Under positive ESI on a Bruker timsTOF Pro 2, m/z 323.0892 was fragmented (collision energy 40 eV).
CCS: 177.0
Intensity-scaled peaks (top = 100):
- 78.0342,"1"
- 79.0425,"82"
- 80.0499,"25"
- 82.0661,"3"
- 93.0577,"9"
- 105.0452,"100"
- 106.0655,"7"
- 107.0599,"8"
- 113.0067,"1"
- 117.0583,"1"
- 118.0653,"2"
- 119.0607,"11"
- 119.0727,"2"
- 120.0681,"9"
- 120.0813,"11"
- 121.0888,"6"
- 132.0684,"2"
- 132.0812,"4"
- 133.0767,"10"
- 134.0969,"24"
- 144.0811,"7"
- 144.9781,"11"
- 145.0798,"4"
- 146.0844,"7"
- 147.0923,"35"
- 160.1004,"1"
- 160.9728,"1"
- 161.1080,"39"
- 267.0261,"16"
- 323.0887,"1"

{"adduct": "[M+H]+", "neutral_mass": "322.0810", "precursor_ion": "C15H19N2O2S2+", "fragments": "161.1080 C10H13N2+; 105.0452 C6H5N2+; 79.0425 C5H5N+", "formula": "C15H18N2O2S2", "rdbe": "8", "groups": "sulfonamide; pyridine; thiophene", "smiles": "Cc1csc(S(=O)(=O)N2CC(C)(C)C2c2ccncc2)c1"}
